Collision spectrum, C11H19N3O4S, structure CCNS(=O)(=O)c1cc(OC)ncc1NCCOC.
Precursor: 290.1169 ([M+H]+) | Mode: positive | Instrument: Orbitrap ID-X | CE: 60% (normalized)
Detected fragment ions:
- ++ [5–30 %]: 44.049 [C2H6N+],42.034 [C2H4N+],81.057 [C5H7N+],119.060 [C7H7N2+],108.044 [C6H6NO+],110.060 [C6H8NO+],65.038,96.044,109.052 [C6H7NO+]
- +++ [> 30 %]: 136.063 [C7H8N2O+],135.055 [C7H7N2O+],121.039 [C6H5N2O+],137.071 [C7H9N2O+],82.065 [C5H8N+],80.049 [C5H6N+],107.060 [C6H7N2+],122.047 [C6H6N2O+],67.041,92.049 [C6H6N+],108.068 [C6H8N2+]
